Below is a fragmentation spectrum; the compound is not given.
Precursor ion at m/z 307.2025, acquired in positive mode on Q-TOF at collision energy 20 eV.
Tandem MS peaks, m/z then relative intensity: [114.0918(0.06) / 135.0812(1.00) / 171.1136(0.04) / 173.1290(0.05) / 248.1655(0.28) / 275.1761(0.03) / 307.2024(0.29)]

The [M+H]+ assignment implies a neutral mass of 307.2025 - 1.0073 = 306.1952 Da.
The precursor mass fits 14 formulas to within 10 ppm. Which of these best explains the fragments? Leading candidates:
C14H27FN2O4 -0.9 ppm, 31%
C17H26N2O3 +2.9 ppm, 100%
C11H27N6O2P +6.2 ppm, 31%
Taking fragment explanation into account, C17H26N2O3 ranks highest (+2.9 ppm; RDBE 6).
Fragment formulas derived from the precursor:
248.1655 C15H22NO2+, loss of C2H5NO
173.1290 C8H17N2O2+, loss of C9H10O
171.1136 C8H15N2O2+, loss of C9H12O
135.0812 C9H11O+, loss of C8H16N2O2
114.0918 C6H12NO+, loss of C11H15NO2
Which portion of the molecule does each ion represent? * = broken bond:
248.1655 *C1(COC)CCCN1Cc1ccc(C)c(OC)c1
173.1290 *N1CCCC1(COC)C(=O)NC
171.1136 *N1CCCC1(COC)C(=O)NC
135.0812 *Cc1ccc(C)c(OC)c1
Pretty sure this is 1-[(3-methoxy-4-methylphenyl)methyl]-2-(methoxymethyl)-N-methylpyrrolidine-2-carboxamide, C17H26N2O3, SMILES CNC(=O)C1(COC)CCCN1Cc1ccc(C)c(OC)c1.
